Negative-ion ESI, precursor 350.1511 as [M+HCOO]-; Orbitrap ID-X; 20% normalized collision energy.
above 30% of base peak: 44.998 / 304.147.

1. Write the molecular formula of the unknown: C19H19N3O
2. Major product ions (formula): 304.147 C19H18N3O-
3. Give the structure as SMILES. c1(C)ccc(C)cc1C(=O)NCc1ccc(-n2ccnc2)cc1
4. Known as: N-{[4-(1H-IMIDAZOL-1-YL)PHENYL]METHYL}-2,5-DIMETHYLBENZAMIDE
